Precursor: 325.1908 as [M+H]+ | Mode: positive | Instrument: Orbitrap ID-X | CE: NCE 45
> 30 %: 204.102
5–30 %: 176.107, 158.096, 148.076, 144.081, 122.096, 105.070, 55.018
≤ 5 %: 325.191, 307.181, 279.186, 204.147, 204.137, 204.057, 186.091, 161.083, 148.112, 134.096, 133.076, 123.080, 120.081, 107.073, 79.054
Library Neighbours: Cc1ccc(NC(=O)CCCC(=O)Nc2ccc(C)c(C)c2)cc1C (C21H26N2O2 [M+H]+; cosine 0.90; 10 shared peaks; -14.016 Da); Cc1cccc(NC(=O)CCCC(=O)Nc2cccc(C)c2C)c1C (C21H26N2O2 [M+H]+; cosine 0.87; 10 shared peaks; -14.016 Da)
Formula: C20H24N2O2
Fragments: 204.102 C12H14NO2+; 176.107 C11H14NO+; 122.096 C8H12N+
Groups: amide, benzene ring
Smiles: Cc1cc(C)cc(NC(=O)CCC(=O)Nc2cc(C)cc(C)c2)c1
